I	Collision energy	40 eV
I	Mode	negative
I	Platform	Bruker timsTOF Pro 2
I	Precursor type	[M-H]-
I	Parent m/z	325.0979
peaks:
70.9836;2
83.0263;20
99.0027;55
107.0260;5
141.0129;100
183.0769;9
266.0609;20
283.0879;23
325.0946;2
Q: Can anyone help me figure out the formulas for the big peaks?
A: 283.0879 C11H15N4O3S-, 266.0609 C11H12N3O3S-, 141.0129 C5H5N2OS-, 99.0027 C3H3N2S-, 83.0263 C3H3N2O-
Q: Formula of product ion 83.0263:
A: C3H3N2O-
Q: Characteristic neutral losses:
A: C2H2O (ketene) to 283.0879
Q: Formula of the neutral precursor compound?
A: C13H18N4O4S
Q: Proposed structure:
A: CC(=O)Nc1nc(C(=O)NCC2(C(N)=O)CCOCC2)cs1
